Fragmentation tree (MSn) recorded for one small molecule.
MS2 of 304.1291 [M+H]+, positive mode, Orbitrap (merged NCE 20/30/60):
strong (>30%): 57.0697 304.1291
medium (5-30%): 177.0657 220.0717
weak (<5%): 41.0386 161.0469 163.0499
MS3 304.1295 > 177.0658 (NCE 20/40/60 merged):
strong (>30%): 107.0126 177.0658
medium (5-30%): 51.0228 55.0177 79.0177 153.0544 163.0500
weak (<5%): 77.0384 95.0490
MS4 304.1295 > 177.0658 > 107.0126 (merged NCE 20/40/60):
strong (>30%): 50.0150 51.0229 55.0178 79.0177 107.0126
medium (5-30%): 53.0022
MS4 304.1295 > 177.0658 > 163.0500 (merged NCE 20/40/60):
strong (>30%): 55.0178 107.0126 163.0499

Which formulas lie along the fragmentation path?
C15H18N3O4+ -(C6H9NO2)-> C9H9N2O2+ -(C3H6N2)-> C6H3O2+
C15H18N3O4+ -(C6H9NO2)-> C9H9N2O2+ -(CH2)-> C8H7N2O2+
{"formula": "C15H17N3O4", "smiles": "CC(C)(C)C(=O)Nc1nnc(-c2ccc3c(c2)OCCO3)o1"}
